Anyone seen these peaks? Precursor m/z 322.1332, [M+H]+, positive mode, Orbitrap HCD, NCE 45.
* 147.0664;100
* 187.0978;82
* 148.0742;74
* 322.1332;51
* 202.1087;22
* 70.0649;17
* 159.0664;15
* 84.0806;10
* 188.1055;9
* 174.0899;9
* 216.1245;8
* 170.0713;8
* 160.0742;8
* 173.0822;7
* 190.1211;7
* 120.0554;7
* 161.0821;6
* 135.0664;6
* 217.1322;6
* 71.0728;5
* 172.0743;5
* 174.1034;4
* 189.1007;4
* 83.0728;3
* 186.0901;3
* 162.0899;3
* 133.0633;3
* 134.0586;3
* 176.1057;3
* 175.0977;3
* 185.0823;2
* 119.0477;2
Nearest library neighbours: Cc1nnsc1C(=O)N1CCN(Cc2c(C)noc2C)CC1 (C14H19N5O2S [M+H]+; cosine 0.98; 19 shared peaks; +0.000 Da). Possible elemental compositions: C14H19N5O2S (-0.1 ppm), C14H25ClNO3P (-0.4 ppm), C9H14F3N9O (-4.4 ppm); 22 CHNOPSFCl formulas within 5 ppm. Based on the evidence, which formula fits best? C14H19N5O2S. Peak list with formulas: 202.1087 C10H12N5+; 187.0978 C10H11N4+; 148.0742 C7H8N4+; 147.0664 C7H7N4+; 70.0649 C4H8N+. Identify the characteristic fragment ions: 70.0649 = pyrrolinium (proline/pyrrolidine immonium). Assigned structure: CN(C1CCN(c2ncnc3[nH]ccc23)C1)S(=O)(=O)C1CC1.
